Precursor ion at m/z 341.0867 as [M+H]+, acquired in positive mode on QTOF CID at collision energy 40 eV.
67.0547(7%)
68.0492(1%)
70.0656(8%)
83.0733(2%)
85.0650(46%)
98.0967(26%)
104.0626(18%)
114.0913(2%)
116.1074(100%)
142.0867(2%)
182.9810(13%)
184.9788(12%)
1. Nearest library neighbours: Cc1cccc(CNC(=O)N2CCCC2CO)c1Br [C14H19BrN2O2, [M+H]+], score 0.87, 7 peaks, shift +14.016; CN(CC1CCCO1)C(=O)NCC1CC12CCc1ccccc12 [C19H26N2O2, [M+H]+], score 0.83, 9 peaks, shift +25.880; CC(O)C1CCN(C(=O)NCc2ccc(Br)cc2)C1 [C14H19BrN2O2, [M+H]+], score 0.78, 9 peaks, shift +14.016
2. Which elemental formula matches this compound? C15H21BrN2O2
3. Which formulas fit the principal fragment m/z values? 182.9810 C8H8Br+, 116.1074 C6H14NO+, 104.0626 C8H8+, 98.0967 C6H12N+, 85.0650 C5H9O+, 70.0656 C4H8N+, 67.0547 C5H7+
4. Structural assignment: CC(NC(=O)N(C)CC1CCCO1)c1ccc(Br)cc1
